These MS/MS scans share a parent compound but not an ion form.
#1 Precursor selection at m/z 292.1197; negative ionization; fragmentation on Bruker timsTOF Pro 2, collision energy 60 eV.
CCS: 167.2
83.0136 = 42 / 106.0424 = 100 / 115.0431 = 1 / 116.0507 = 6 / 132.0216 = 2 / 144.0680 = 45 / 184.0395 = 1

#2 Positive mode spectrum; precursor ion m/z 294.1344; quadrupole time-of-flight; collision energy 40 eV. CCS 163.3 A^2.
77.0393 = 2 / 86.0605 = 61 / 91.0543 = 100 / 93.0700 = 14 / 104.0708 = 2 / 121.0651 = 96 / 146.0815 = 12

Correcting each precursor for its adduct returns 293.1270 from 292.1197 as [M-H]-; 293.1271 from 294.1344 as [M+H]+.
FORMULA: C15H19NO5
FRAGMENTS: from the [M+H]+ precursor, 146.0815 C6H12NO3+, 121.0651 C8H9O+, 93.0700 C7H9+, 91.0543 C7H7+, 86.0605 C4H8NO+
SMILES: COc1ccccc1CC(=O)N1CCOCC1CC(=O)O
